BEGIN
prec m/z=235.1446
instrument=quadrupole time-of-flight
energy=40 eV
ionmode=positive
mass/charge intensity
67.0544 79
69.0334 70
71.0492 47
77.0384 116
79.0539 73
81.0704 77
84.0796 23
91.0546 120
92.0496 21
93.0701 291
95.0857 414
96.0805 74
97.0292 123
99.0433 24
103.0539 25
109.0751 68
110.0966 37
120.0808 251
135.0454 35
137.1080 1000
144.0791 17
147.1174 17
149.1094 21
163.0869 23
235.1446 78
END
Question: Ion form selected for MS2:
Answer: [M+H-NH3]+
Question: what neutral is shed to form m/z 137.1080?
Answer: C5H6O2
Question: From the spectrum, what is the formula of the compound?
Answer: C13H21N3O2
Question: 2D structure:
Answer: NC1(c2noc(C3CCOC3)n2)CCCCCC1
